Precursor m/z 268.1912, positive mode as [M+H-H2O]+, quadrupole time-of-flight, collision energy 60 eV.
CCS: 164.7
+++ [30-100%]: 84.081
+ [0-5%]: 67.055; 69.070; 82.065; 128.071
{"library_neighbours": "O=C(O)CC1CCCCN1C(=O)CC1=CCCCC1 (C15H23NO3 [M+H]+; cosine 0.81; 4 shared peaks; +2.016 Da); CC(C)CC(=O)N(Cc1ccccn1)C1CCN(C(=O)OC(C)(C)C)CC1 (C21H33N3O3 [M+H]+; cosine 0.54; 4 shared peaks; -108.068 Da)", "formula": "C15H27NO4", "fragments": "84.081 C5H10N+, 69.070 C5H9+", "name": "(2R)-1-(3-hydroxy-3-propylhexanoyl)piperidine-2-carboxylic acid", "smiles": "CCCC(O)(CCC)CC(=O)N1CCCCC1C(=O)O"}
